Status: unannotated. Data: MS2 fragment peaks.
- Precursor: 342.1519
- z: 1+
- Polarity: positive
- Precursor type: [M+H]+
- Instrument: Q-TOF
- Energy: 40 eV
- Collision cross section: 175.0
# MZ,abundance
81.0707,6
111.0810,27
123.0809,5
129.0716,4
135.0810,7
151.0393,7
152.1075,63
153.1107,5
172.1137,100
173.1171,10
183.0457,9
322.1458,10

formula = C17H21F2NO4
smiles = COc1cccc(C(=O)N2CCC3(CCCOC3)C2)c1OC(F)F
